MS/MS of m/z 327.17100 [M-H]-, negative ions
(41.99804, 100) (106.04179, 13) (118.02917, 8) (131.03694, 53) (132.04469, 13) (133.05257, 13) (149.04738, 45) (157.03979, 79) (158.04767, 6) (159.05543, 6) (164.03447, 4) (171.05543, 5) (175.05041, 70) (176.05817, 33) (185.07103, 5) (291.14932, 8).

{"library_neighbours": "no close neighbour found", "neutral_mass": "328.1787", "candidate_formulas": "C9H22F2N8O3 (-0.1 ppm), C19H24N2O3 (-1.3 ppm), C10H26FN6O3P (-1.6 ppm), C13H30Cl2N4O (-4.2 ppm), C16H25FN2O4 (-4.8 ppm); 19 CHNOPSFCl formulas within 5 ppm", "formula": "C19H24N2O3", "name": "labetalol", "smiles": "CC(CCc1ccccc1)NCC(O)c1ccc(O)c(C(N)=O)c1", "instrument": "Orbitrap ID-X", "collision_energy": "60% (normalized)"}
